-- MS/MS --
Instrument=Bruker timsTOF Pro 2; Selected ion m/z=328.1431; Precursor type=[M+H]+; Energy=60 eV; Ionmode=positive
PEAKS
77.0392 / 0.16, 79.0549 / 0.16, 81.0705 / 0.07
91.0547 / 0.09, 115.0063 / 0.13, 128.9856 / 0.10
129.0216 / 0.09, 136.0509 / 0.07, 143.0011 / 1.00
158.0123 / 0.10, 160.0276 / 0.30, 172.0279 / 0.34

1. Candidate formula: C15H22ClN3O3
2. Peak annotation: 172.0279 C6H7ClN3O+, 160.0276 C5H7ClN3O+, 143.0011 C5H4ClN2O+
3. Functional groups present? alcohol, methoxy, pyrrolidine, pyrimidine, aryl chloride
4. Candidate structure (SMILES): COc1ncc(Cl)c(N2CCCC2C2COCCC2(C)O)n1
